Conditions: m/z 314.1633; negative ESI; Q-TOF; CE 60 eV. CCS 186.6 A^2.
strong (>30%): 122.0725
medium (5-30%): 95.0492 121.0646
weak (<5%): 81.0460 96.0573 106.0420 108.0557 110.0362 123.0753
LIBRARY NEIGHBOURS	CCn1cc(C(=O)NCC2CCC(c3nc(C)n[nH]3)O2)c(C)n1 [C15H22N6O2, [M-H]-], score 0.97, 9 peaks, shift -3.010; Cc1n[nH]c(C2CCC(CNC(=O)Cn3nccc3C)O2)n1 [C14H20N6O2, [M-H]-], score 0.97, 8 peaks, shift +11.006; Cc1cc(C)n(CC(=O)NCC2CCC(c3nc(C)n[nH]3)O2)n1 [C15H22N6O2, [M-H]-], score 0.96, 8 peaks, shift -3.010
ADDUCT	[M-H]-
NEUTRAL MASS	315.1695
FORMULA	C16H21N5O2
SMILES	C(NC(=O)c1cccn1C1CC1)C1CCC(c2nc(C)n[nH]2)O1
